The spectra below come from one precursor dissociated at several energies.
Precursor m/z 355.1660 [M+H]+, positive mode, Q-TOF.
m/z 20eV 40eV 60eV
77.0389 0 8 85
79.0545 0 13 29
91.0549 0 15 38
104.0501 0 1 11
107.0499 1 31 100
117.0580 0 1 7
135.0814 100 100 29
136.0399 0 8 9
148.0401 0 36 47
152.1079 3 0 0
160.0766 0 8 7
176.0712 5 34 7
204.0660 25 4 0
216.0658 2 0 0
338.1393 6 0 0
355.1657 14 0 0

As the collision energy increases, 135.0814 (C9H11O+) gives way to 107.0499 (C7H7O+) as the dominant ion.
1. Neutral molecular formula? C20H22N2O4
2. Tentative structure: CCOc1cccc(CNC(=O)CCCn2c(=O)oc3ccccc32)c1
